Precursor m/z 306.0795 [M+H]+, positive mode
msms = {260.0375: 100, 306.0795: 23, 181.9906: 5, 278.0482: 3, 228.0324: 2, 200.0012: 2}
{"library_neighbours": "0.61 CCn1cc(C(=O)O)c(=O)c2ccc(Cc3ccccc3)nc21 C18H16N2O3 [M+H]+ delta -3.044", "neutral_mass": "305.0722", "candidate_formulas": "C15H15NO4S (+0.1 ppm), C9H21Cl2N3O2S (-3.0 ppm), C7H15Cl2F2N7 (-3.9 ppm); 28 CHNOPSFCl formulas within 5 ppm", "formula": "C15H15NO4S", "smiles": "CCOC(=O)c1c(C)[nH]c(=O)c(Sc2ccccc2)c1O", "instrument": "Orbitrap ID-X", "collision_energy": "NCE 20"}
